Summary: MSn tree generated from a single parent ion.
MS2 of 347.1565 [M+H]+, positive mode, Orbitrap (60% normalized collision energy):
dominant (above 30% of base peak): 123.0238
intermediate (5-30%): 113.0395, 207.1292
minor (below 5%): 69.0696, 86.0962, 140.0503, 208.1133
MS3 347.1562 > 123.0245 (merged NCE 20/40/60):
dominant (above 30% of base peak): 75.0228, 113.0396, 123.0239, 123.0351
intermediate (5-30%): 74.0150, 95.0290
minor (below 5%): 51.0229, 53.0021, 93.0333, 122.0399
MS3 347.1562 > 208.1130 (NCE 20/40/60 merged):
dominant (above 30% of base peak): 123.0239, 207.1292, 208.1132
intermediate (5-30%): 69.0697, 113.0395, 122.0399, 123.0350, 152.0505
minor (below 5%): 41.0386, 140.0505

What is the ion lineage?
C19H21F2N2O2+ -(C12H17FN2O)-> C7H4FO+
C19H21F2N2O2+ -(C7H6FNO)-> C12H15FNO+
Q: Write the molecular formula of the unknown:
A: C19H20F2N2O2
Q: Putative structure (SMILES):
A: CC(C)(CNC(=O)c1cccc(F)c1)CNC(=O)c1cccc(F)c1
